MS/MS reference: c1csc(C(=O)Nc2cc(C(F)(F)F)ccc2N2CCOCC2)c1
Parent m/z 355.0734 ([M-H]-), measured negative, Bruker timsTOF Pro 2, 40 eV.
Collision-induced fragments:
m/z  I(rel)  Annotation
82.996  1.00  C4H3S-
185.034  0.14  C8H4F3N2-
199.048  0.03  C9H6F3N2-
200.020  0.05
202.013  0.63
227.044  0.16  C10H6F3N2O-
241.061  0.06  C11H8F3N2O-
286.015  0.03
CCS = 176.9
